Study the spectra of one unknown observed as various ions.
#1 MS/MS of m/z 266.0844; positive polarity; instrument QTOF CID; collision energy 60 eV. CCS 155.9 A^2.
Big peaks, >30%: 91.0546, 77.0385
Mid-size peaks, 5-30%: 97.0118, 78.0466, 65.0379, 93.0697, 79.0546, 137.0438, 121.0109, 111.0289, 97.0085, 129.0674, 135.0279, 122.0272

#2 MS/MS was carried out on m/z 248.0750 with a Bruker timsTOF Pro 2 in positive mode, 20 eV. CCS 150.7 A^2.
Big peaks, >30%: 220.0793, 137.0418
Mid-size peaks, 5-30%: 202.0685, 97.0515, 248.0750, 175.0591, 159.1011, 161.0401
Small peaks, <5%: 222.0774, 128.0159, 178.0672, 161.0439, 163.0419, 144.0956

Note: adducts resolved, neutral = 265.0771 from 266.0844 as [M+H]+, 265.0783 from 248.0750 as [M+H-H2O]+.
- Predicted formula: C13H15NO3S
- What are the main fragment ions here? from the [M+H]+ precursor, 93.0697 C7H9+, 91.0546 C7H7+, 79.0546 C6H7+, 78.0466 C6H6+, 77.0385 C6H5+
- Identity: 1-{2-[(2-methylphenyl)sulfanyl]acetamido}cyclopropane-1-carboxylic acid
- Any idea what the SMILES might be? Cc1ccccc1SCC(=O)NC1(C(=O)O)CC1
